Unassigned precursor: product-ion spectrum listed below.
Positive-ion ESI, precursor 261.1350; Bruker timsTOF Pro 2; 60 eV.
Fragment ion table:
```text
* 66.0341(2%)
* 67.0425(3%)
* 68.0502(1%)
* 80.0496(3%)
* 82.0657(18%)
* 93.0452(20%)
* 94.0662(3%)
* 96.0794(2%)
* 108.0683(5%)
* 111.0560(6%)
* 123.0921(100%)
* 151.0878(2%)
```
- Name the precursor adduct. [M+H]+
- From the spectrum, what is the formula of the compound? C13H16N4O2
- Any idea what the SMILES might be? Cc1nn(C)c(C)c1CC(=O)Nc1cccnc1O
